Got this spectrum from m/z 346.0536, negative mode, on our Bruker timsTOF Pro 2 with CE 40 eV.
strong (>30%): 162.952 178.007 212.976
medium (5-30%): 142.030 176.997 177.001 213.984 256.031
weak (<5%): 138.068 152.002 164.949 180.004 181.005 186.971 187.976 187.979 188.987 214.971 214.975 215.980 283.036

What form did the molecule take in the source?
[M-H]-
Ion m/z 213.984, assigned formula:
C9H6Cl2NO-
Suggest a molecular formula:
C14H16Cl2FN3O2
What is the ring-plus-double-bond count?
7
What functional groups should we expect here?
amide, urea, benzene ring, pyrrolidine, aryl fluoride, aryl chloride
SMILES:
CC(NC(=O)C1CCCN1C(N)=O)c1cc(Cl)cc(Cl)c1F
